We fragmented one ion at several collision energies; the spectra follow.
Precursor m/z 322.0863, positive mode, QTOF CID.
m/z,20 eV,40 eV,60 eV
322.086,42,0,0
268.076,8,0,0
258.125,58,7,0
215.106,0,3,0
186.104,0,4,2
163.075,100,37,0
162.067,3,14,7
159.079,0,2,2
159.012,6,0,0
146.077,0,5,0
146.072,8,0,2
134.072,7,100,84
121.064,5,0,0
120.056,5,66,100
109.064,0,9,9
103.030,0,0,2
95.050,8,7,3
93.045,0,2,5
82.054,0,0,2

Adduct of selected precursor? [M+H]+
Predicted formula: C14H15N3O4S
Annotated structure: Cc1cc(S(=O)(=O)N2CCC(=O)Nc3cccnc32)c(C)o1
